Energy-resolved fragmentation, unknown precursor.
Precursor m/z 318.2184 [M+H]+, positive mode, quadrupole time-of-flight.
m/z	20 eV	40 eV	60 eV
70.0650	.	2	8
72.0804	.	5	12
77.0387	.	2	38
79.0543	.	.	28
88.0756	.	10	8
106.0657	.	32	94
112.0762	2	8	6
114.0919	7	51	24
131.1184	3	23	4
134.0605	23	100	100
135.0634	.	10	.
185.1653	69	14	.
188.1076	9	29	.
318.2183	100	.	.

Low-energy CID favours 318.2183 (C18H28N3O2+), whereas high-energy CID favours 134.0605 (C8H8NO+).
{"fragments": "188.1076 C12H14NO+; 185.1653 C10H21N2O+; 134.0605 C8H8NO+; 131.1184 C6H15N2O+; 114.0919 C6H12NO+; 106.0657 C7H8N+; 79.0543 C6H7+; 77.0387 C6H5+", "formula": "C18H27N3O2", "smiles": "Cc1ccc(CC(=O)N(CC2CC2)CC2CN(C)CCO2)cn1", "name": "N-(cyclopropylmethyl)-N-[(4-methylmorpholin-2-yl)methyl]-2-(6-methylpyridin-3-yl)acetamide"}
